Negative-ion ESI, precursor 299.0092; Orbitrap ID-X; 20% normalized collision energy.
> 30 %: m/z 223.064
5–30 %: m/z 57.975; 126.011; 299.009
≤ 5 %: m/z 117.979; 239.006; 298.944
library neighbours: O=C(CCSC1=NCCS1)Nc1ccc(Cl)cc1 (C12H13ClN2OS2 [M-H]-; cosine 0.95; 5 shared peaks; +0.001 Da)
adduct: [M-H]-
formula: C12H13ClN2OS2
fragments: 239.006 C10H8ClN2OS-; 126.011 C6H5ClN-; 117.979 C3H4NS2-; 57.975 CNS-
groups: amide; thioether; benzene ring; aryl chloride
smiles: O=C(CCSC1=NCCS1)Nc1ccccc1Cl
name: N-(2-chlorophenyl)-3-(4,5-dihydro-1,3-thiazol-2-ylsulfanyl)propanamide
